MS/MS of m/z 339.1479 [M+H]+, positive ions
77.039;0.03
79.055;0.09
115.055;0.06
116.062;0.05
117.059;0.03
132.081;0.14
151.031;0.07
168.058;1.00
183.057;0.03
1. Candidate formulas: C17H23ClN2O3 (+2.7 ppm), C13H27N2O4PS (-6.8 ppm), C10H19F5N4O3 (+8.6 ppm); 54 CHNOPSFCl formulas within 10 ppm
2. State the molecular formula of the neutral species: C17H23ClN2O3
3. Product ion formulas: 168.058 C9H11ClN+, 132.081 C9H10N+, 79.055 C6H7+
4. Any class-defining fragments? 77.039 = phenyl
5. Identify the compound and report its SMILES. O(C)C(c1ccccc1Cl)C(C)NC(=O)NC1C=CC(CO)C1
6. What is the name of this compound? 1-[1-(2-chlorophenyl)-1-methoxypropan-2-yl]-3-[(1S,4R)-4-(hydroxymethyl)cyclopent-2-en-1-yl]urea
7. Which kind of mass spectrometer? Bruker timsTOF Pro 2
8. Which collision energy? 40 eV
9. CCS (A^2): 263.1
